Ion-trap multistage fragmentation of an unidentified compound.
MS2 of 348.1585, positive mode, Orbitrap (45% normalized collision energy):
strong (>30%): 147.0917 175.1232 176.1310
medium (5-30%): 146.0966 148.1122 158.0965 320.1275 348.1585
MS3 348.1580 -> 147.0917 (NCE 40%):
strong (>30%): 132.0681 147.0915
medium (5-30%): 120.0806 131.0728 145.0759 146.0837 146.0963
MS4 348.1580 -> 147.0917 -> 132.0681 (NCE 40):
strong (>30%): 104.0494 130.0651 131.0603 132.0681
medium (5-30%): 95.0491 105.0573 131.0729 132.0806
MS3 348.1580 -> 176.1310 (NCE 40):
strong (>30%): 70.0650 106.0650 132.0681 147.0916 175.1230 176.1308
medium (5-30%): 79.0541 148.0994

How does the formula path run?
C17H23ClN5O+ -(C8H12ClN3O)-> C9H11N2+ -(CH3)-> C8H8N2+
C17H23ClN5O+ -(C6H7ClN3O)-> C11H16N2+
- Which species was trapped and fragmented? [M+H]+
- Composition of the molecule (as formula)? C17H22ClN5O
- What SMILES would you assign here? CCOc1nc(NCc2cc(C)nc(N3CCCC3)c2)ncc1Cl
